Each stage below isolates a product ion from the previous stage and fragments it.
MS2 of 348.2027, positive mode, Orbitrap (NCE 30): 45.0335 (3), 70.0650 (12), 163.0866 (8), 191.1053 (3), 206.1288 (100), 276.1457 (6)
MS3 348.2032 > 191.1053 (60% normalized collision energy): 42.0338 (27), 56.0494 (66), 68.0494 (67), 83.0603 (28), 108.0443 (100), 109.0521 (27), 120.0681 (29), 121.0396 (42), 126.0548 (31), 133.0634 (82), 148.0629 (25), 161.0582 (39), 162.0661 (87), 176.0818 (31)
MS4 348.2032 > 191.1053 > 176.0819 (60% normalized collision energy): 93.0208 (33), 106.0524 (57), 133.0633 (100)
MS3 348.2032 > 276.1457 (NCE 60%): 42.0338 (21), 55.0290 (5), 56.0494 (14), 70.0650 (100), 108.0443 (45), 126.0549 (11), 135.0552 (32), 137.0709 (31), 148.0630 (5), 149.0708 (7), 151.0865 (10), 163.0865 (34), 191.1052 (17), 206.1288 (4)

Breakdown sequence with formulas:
C17H26N5O3+ -(C7H13N2O2)-> C10H13N3O+ -(CH3)-> C9H10N3O+
C17H26N5O3+ -(C4H8O)-> C13H18N5O2+
1. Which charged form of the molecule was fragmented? [M+H]+
2. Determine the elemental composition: C17H25N5O3
3. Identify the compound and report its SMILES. CCOC(C)c1noc(CN2CCN(c3cncc(OC)c3)CC2)n1
